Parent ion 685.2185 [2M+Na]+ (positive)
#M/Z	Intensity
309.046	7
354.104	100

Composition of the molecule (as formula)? C14H16F3N3O3. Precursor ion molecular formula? C28H32F6N6NaO6+. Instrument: Bruker timsTOF Pro 2. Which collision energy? 40 eV. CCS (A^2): 236.8.
